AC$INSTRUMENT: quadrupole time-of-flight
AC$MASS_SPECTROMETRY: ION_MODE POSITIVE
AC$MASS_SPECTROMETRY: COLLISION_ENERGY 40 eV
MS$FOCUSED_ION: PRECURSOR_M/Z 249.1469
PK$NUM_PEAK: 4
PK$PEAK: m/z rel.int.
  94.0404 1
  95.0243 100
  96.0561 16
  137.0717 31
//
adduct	[M+H]+
formula	C11H16N6O
smiles	CC(NC(=O)c1ccn(C(C)C)n1)c1nc[nH]n1
